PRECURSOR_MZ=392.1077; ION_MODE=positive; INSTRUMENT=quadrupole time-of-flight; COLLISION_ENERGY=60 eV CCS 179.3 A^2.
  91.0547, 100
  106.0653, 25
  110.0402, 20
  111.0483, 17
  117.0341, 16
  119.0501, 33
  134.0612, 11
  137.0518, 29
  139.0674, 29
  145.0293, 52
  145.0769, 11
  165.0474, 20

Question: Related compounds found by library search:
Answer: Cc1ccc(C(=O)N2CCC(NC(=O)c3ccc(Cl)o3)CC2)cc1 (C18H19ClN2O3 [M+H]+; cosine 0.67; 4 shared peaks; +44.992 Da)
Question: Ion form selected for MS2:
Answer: [M+H]+
Question: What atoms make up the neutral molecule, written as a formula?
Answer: C18H18FN3O4S
Question: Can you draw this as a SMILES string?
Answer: NC(=O)c1ccc(CC(=O)Nc2cc(N3CCCS3(=O)=O)ccc2F)cc1
